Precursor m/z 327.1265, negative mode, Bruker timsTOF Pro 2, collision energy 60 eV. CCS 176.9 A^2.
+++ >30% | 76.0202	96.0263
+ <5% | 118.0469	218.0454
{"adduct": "[M-H]-", "formula": "C17H17FN4O2", "fragments": "96.0263 C5H3FN-", "smiles": "CN1C(=O)CC(CNC(=O)c2ccncc2F)C1c1ccncc1"}
